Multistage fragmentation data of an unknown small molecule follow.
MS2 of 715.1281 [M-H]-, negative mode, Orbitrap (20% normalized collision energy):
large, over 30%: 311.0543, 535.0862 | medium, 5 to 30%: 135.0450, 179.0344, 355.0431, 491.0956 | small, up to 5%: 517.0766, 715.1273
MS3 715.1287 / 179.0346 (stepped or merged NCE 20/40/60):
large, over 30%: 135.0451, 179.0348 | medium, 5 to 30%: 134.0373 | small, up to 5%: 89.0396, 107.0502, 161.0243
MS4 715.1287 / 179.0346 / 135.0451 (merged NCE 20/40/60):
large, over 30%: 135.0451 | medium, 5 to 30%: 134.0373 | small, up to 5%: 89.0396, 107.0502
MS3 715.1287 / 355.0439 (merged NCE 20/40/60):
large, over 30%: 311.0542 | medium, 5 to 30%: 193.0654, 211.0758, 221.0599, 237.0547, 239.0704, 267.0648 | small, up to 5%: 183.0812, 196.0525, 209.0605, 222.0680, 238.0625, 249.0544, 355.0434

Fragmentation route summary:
C36H27O16-, minus C27H20O12 gives C9H7O4-, minus CO2 gives C8H7O2-
C36H27O16-, minus C18H16O8 gives C18H11O8-
Which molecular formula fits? C36H28O16
Can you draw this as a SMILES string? O=C(C=Cc1cc(O)c2oc(-c3ccc(O)c(O)c3)c(C(=O)OC(Cc3ccc(O)c(O)c3)C(=O)O)c2c1)OC(Cc1ccc(O)c(O)c1)C(=O)O
Which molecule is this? Schizotenuin A
